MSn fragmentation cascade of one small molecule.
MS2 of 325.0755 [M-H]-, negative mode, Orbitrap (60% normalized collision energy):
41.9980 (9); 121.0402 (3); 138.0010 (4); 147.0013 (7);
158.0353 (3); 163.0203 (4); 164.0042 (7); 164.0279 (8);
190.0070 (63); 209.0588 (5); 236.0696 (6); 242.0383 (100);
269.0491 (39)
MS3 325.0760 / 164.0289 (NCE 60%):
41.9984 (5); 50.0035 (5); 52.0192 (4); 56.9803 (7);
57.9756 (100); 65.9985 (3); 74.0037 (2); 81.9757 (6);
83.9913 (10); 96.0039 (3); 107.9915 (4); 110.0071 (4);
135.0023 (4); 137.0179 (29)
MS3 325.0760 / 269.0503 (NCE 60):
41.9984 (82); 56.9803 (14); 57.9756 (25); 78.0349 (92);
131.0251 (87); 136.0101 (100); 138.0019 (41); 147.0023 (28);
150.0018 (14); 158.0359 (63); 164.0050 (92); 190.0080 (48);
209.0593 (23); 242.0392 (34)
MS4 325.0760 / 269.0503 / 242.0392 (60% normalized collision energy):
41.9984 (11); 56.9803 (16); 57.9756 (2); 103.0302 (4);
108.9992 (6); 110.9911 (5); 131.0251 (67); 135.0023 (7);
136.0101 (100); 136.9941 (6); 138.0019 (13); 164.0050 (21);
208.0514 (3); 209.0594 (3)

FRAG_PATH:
C16H13N4O2S-, minus C9H7NO2 gives C7H6N3S-
C16H13N4O2S-, minus C3H4O gives C13H9N4OS-, minus CHN gives C12H8N3OS-
1. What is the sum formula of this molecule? C16H14N4O2S
2. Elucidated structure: CCC(=O)Nc1nc2ccc(NC(=O)c3cccnc3)cc2s1
